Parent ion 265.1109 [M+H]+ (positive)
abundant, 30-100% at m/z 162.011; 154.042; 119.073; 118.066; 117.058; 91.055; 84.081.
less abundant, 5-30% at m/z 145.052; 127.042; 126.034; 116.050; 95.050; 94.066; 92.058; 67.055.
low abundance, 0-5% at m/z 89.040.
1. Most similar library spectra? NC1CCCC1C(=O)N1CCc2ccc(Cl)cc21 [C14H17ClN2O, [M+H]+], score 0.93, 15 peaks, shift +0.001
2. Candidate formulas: C14H17ClN2O (+2.6 ppm), C7H14ClFN8 (+8.4 ppm), C10H21N2O2PS (-9.5 ppm); 20 CHNOPSFCl formulas within 10 ppm
3. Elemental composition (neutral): C14H17ClN2O
4. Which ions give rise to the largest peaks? 162.011 C9H5ClN+, 154.042 C8H9ClN+, 127.042 C9H5N+, 119.073 C8H9N+, 118.066 C8H8N+, 117.058 C8H7N+, 91.055 C7H7+, 84.081 C5H10N+
5. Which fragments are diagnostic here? 91.055 = benzyl/tropylium
6. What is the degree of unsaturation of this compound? 7
7. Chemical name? 2-(4-chloro-2,3-dihydro-1H-indole-1-carbonyl)cyclopentan-1-amine
8. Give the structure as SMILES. c1ccc(Cl)c2c1N(C(=O)C1CCCC1N)CC2
9. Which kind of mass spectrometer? Bruker timsTOF Pro 2
10. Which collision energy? 60 eV
11. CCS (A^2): 162.2
